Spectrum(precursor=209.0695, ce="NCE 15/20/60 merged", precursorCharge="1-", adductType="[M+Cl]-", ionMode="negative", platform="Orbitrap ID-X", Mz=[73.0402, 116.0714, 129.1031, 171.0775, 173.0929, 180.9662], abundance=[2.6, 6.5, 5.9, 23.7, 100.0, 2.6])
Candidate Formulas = C7H14N2O3 (-2.0 ppm)
Formula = C7H14N2O3
Neutral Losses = ClH (hydrogen chloride) to 173.0929
Rdbe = 2
Class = Carboxylic acids and derivatives / Amino acids, peptides, and analogues
Smiles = CC(C)C(NC(=O)CN)C(=O)O
Name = Glycyl-L-valine
